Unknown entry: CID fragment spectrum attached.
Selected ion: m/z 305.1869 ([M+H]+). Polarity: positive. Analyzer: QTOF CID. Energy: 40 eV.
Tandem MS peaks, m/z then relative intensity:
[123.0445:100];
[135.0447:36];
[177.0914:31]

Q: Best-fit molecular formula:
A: C17H24N2O3
Q: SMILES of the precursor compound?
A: CC(=O)NC1CCN(Cc2ccc3c(c2)OCCCCO3)C1
